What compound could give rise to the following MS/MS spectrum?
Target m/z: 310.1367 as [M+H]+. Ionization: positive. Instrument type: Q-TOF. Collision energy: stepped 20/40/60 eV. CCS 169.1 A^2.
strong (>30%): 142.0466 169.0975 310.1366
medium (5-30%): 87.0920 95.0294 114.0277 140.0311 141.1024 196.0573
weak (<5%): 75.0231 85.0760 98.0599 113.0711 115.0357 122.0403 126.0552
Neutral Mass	309.1289
Precursor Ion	C15H18F2N3O2+
Fragments	169.0975 C8H13N2O2+; 142.0466 C7H6F2N+; 95.0294 C6H4F+
Formula	C15H17F2N3O2
Rdbe	8
Groups	amide; lactam; secondary amine; benzene ring; piperazine; aryl fluoride
Smiles	O=C(C1CC(=O)N(c2ccc(F)cc2F)C1)N1CCNCC1
